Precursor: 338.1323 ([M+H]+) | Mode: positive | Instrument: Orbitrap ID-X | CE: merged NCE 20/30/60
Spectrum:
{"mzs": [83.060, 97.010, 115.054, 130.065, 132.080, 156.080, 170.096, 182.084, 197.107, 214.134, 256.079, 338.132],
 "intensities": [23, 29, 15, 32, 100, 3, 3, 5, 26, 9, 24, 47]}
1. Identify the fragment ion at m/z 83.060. C4H7N2+
2. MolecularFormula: C19H19N3OS
3. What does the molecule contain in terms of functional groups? amide, benzene ring, thiophene, pyrazole
4. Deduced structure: Cn1cc(C2CN(C(=O)Cc3cccs3)Cc3ccccc32)cn1
